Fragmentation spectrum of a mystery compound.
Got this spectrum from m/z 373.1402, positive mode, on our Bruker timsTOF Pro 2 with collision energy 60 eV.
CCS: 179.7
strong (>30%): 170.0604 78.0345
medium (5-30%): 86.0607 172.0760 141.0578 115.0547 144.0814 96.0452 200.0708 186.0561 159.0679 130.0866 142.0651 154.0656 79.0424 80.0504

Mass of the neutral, [M+H]+ basis: 373.1402 - 1.0073 = 372.1329 Da
formula_candidates=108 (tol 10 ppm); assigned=C19H20N2O6; error=+2.1 ppm; rdbe=11
Interpreting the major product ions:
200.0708 C12H10NO2+, loss of C7H11NO4
186.0561 C11H8NO2+, loss of C8H13NO4
172.0760 C11H10NO+, loss of C8H11NO5
170.0604 C11H8NO+, loss of C8H13NO5
144.0814 C10H10N+, loss of C9H11NO6
141.0578 C10H7N+, loss of C9H14NO6
96.0452 C5H6NO+, loss of C14H15NO5
86.0607 C4H8NO+, loss of C15H13NO5
78.0345 C5H4N+, loss of C14H17NO6
Substructures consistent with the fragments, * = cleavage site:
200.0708 *COc1ccc(Oc2ccccn2)cc1
186.0561 *Oc1ccc(Oc2ccccn2)cc1
172.0760 *c1ccc(Oc2ccccn2)cc1
170.0604 *c1ccc(Oc2ccccn2)cc1
These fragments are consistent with methyl (2S,4R)-4-hydroxy-1-{2-[4-(pyridin-2-yloxy)phenoxy]acetyl}pyrrolidine-2-carboxylate, C19H20N2O6 (COC(=O)C1CC(O)CN1C(=O)COc1ccc(Oc2ccccn2)cc1).
